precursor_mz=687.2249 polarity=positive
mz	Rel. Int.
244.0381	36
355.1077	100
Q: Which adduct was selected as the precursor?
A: [2M+Na]+
Q: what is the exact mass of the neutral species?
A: 332.1172
Q: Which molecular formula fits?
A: C17H17FN2O4
Q: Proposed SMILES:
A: c1cc(-c2nc(CC(=O)N3CCCCC3C(=O)O)co2)ccc1F
Q: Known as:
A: 1-{2-[2-(4-fluorophenyl)-1,3-oxazol-4-yl]acetyl}piperidine-2-carboxylic acid
Q: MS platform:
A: Bruker timsTOF Pro 2
Q: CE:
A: 40 eV
Q: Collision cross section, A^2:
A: 239.2
